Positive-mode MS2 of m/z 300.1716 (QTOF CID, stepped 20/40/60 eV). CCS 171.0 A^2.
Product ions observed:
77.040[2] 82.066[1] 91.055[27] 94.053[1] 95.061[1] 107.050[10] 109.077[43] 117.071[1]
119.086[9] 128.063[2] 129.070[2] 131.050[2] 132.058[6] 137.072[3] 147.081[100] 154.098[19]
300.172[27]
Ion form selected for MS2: [M+H]+. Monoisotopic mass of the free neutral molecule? 299.1634. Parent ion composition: C17H22N3O2+. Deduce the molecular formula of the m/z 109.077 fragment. C6H9N2+. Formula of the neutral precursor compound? C17H21N3O2. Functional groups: amide, benzene ring, pyrazole. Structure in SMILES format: CC(C(=O)NC1CCCOc2ccccc21)c1ccnn1C. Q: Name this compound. 2-(1-methyl-1H-pyrazol-5-yl)-N-(2,3,4,5-tetrahydro-1-benzoxepin-5-yl)propanamide.
